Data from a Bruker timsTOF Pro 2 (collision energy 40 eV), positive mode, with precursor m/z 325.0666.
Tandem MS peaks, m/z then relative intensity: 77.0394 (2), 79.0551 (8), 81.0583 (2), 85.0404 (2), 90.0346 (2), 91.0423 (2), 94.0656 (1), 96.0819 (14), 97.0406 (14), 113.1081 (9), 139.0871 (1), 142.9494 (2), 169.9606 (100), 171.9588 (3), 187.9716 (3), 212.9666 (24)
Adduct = [M+H]+
Formula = C13H17BrN4O
Groups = primary amine, urea, pyridine, pyrrolidine, aryl bromide
Smiles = NC12CCC1CN(C(=O)NCc1ccc(Br)cn1)C2
